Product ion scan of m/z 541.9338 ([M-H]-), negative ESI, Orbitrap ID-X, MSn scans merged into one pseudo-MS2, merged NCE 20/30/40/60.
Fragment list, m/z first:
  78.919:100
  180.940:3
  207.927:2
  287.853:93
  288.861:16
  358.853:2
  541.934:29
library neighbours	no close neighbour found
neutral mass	542.9429
formula	C22H15Br2N3O4
fragments	288.861 C7H3Br2N2O-; 78.919 Br-
diagnostic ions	78.919 = bromide
class	Diphenylethers
smiles	Oc1c(Br)cc(-c2noc(C(=O)NCc3ccc(Oc4ccccc4)cc3)n2)cc1Br
